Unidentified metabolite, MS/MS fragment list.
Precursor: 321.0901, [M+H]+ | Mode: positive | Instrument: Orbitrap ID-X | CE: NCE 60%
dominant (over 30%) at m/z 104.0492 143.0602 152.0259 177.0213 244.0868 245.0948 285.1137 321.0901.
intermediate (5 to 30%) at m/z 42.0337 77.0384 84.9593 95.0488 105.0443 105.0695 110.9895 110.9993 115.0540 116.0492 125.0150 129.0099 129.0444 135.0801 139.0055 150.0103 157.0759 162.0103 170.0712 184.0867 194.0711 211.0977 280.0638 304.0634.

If [M+H]+ is correct, the neutral compound is 321.0901 - 1.0073 = 320.0828 Da.
At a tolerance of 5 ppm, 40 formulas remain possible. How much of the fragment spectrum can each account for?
C18H13ClN4 -0.2 ppm, 88%
C9H17N6O3PS +2.4 ppm, 91%
C14H14FN4O2P -3.2 ppm, 91%
C15H14ClFN4O -3.7 ppm, 90%
Coverage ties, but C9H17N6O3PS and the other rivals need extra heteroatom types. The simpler C18H13ClN4 is right (-0.2 ppm; RDBE 14).
Interpretation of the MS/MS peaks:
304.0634 C18H11ClN3+, loss of ammonia (H3N)
285.1137 C18H13N4+, loss of hydrogen chloride (ClH)
211.0977 C12H11N4+, loss of C6H3Cl
194.0711 C12H8N3+, loss of C6H6ClN
125.0150 C7H6Cl+, loss of C11H8N4; chlorobenzyl
110.9993 C6H4Cl+, loss of C12H10N4
77.0384 C6H5+, loss of C12H9ClN4; phenyl
Fragment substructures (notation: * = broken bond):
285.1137 *c1ccc(-c2nnc(C)c3nn(-c4ccccc4)cc23)cc1
211.0977 *c1nnc(C)c2nn(-c3ccccc3)cc12
110.9993 *c1ccc(Cl)cc1
77.0384 *c1ccccc1
This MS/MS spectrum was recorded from Cc1nnc(-c2ccc(Cl)cc2)c2cn(-c3ccccc3)nc12, which has the formula C18H13ClN4.
